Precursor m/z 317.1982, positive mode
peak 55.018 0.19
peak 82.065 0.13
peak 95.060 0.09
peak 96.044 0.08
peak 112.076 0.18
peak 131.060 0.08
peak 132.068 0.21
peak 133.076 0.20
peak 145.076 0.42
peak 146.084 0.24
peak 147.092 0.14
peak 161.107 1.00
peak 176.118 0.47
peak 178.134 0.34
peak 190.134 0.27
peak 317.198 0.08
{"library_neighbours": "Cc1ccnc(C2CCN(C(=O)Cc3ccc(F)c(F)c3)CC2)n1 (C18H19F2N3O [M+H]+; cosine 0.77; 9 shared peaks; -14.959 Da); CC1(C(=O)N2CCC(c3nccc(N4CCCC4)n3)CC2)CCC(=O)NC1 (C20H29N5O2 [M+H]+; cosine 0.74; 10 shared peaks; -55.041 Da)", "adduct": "[M+H]+", "formula": "C17H24N4O2", "fragments": "176.118 C10H14N3+; 161.107 C10H13N2+; 145.076 C9H9N2+", "rdbe": "8", "groups": "amide; lactam; piperidine; pyrimidine", "smiles": "Cc1ccnc(C2CCN(C(=O)C3(C)CCC(=O)NC3)CC2)n1", "instrument": "Orbitrap ID-X, MSn scans merged into one pseudo-MS2", "collision_energy": "NCE 20/30/40/45/60 merged"}
